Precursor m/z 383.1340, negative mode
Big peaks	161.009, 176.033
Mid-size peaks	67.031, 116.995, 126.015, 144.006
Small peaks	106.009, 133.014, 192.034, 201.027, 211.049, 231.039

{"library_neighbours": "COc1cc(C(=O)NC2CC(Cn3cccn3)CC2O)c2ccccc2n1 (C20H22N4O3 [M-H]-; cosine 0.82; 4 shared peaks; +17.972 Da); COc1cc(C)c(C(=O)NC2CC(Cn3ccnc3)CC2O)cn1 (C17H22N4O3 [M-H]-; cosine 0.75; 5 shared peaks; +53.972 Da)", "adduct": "[M-H]-", "neutral_mass": "384.1409", "formula": "C17H19F3N4O3", "smiles": "COc1ncc(C(=O)NC2CC(Cn3ccnc3)CC2O)cc1C(F)(F)F", "instrument": "Bruker timsTOF Pro 2", "collision_energy": "60 eV", "ccs": "192.5"}
